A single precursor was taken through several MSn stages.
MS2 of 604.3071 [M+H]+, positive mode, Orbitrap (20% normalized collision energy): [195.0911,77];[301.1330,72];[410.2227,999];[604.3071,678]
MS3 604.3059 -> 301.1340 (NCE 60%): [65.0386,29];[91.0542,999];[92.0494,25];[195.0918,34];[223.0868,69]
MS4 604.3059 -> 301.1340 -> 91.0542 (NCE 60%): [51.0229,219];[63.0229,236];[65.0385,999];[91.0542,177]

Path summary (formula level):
C40H38N5O+ -(C20H21N3)-> C20H17N2O+ -(C13H10N2O)-> C7H7+
Formula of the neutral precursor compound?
C40H37N5O
Assigned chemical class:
Phenylbenzimidazoles
Assigned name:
Deltarasin
Top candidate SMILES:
c1ccc(Cn2c(-c3ccc(OCC(C4CCNCC4)n4c(-c5ccccc5)nc5ccccc54)cc3)nc3ccccc32)cc1
